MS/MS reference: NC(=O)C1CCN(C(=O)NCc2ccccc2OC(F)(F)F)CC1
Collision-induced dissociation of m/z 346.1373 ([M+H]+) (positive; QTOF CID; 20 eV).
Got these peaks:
**30-100%** 112.076 [C6H10NO+],155.082 [C7H11N2O2+],346.137 [C15H19F3N3O3+]
**5-30%** 127.087 [C6H11N2O+],129.103 [C6H13N2O+]
**0-5%** 84.081 [C5H10N+],110.061 [C6H8NO+],175.037 [C8H6F3O+],329.110 [C15H16F3N2O3+]
CCS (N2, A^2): 170.5
